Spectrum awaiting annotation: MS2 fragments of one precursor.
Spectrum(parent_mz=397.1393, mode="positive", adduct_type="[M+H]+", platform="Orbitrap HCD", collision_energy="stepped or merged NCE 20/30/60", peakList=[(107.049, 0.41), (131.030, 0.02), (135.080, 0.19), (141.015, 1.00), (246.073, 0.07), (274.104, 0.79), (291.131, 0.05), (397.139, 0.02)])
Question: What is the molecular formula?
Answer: C19H22F2N2O3S
Question: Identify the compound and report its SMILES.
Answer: CC(CNS(=O)(=O)C(C)C)c1ccc(NC(=O)c2cc(F)cc(F)c2)cc1
